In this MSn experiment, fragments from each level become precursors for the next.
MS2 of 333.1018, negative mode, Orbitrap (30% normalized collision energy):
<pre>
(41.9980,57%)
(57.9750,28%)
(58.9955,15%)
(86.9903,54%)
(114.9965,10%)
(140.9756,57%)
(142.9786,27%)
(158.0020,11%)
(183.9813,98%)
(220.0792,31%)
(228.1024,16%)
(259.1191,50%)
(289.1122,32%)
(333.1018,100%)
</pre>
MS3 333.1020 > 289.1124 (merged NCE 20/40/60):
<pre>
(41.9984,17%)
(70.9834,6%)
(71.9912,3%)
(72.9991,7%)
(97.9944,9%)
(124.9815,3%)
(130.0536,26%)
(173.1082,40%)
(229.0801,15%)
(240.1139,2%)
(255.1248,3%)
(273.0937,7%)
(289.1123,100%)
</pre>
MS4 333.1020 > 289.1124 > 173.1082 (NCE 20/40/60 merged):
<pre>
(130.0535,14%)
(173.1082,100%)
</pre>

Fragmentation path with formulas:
C15H17N4O3S- -(CO2)-> C14H17N4OS-
ADDUCT	[M-H]-
FORMULA	C15H18N4O3S
SMILES	CCCCc1ccc(NC(=O)CSc2n[nH]c(=O)[nH]c2=O)cc1
